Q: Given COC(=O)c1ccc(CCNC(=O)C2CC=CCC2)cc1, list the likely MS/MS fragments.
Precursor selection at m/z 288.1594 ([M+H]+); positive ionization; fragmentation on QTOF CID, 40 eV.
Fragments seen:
major, 30-100%: [103.054 [C8H7+],131.050 [C9H7O+]]
moderate, 5-30%: [77.039 [C6H5+],81.070 [C6H9+],91.054 [C7H7+],117.070 [C9H9+],148.077 [C9H10NO+],163.076 [C10H11O2+]]
